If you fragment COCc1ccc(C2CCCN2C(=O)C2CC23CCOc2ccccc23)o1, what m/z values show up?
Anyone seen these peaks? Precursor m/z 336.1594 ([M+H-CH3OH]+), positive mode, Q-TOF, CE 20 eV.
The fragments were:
70.0659:6[C4H8N+] 81.0340:6[C5H5O+] 133.0652:4[C9H9O+] 135.0808:2[C9H11O+] 150.0919:75[C9H12NO+] 157.0654:5[C11H9O+] 159.0808:6[C11H11O+] 169.0649:3[C12H9O+] 185.0601:4[C12H9O2+] 187.0757:100[C12H11O2+] 190.0875:3[C11H12NO2+] 199.0770:2[C13H11O2+] 239.1073:20[C16H15O2+] 267.1025:2[C17H15O3+] 336.1598:82[C21H22NO3+]
Collision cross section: 184.3
